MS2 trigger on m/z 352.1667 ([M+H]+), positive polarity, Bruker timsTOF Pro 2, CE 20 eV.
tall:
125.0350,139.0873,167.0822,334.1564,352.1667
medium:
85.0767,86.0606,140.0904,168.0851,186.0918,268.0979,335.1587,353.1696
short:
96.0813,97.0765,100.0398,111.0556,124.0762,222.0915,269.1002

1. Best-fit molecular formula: C20H21N3O3
2. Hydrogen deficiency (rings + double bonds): 12
3. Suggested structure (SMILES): CCCc1noc(CCC(=O)Nc2ccc(Oc3ccccc3)cc2)n1
